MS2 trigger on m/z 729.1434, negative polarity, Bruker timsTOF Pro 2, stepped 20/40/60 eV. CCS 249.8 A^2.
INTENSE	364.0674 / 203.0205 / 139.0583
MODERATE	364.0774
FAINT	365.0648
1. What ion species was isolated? [2M-H]-
2. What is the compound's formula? C17H19NO4S2
3. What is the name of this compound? 1-[(5-tert-butylthiophen-2-yl)sulfonyl]-2,3-dihydro-1H-indole-2-carboxylic acid
4. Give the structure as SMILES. CC(C)(C)c1ccc(S(=O)(=O)N2c3ccccc3CC2C(=O)O)s1
